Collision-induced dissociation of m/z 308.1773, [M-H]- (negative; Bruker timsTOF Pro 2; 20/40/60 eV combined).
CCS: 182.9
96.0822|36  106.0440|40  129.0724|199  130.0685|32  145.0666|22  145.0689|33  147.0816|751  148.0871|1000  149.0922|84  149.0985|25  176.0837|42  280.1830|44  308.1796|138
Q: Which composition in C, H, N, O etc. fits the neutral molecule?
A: C19H23N3O
Q: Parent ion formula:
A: C19H22N3O-
Q: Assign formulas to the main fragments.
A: 280.1830 C18H22N3-; 147.0816 C10H11O-; 129.0724 C10H9-
Q: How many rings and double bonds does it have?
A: 10
Q: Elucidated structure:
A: Cc1cc(NCC2(c3ccccc3)CC(O)C2)nc(C2CC2)n1
